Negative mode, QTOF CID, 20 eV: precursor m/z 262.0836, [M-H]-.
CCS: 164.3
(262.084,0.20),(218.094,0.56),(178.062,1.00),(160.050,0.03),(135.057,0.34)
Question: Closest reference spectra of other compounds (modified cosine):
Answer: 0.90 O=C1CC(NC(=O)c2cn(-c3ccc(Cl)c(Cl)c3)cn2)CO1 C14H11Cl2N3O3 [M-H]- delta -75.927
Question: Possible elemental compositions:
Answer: C12H13N3O4 (+1.0 ppm), C9H17ClF3NO2 (+3.4 ppm), C13H14FN3S (+6.2 ppm), C6H15F2N3O6 (-7.7 ppm); 20 CHNOPSFCl formulas within 10 ppm
Question: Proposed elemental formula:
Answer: C12H13N3O4
Question: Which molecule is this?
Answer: 2-cyclopropyl-6-oxo-N-[(3S)-5-oxooxolan-3-yl]-1,6-dihydropyrimidine-4-carboxamide
Question: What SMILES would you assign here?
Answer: O=C1CC(NC(=O)c2cc(=O)[nH]c(C3CC3)n2)CO1
